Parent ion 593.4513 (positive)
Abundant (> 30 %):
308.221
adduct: [2M+Na]+
neutral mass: 285.2304
formula: C16H31NO3
instrument: Bruker timsTOF Pro 2
collision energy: 40 eV
ccs: 255.6
